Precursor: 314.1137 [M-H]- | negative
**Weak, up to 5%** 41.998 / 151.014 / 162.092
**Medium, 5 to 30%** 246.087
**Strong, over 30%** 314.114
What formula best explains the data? C16H17N3O4. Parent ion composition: C16H16N3O4-. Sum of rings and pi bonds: 10. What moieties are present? amide; benzene ring; furan. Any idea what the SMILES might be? c1ccc(C(=O)NNC(=O)c2ccc(NC(=O)CCC)cc2)o1. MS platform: Orbitrap ID-X. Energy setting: NCE 20.
